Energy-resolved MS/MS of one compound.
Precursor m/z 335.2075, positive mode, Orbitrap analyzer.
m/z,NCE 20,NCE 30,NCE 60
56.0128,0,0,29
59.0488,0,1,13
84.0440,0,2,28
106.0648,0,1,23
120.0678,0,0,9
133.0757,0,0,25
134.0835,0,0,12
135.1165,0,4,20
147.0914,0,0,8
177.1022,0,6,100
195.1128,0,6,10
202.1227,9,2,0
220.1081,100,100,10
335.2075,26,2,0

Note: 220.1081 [C11H14N3O2+] is the top peak at low CE, replaced by 177.1022 [C10H13N2O+] once the energy is high.
Precursor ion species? [M+H]+. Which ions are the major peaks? 220.1081 C11H14N3O2+, 177.1022 C10H13N2O+, 134.0835 C8H10N2+, 133.0757 C8H9N2+, 106.0648 C7H8N+, 84.0440 C4H6NO+, 59.0488 C3H7O+, 56.0128 C2H2NO+. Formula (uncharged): C17H26N4O3. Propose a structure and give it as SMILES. CC1CN(C(=O)NCc2cccc(N3CCOCC3)n2)C(C)CO1.
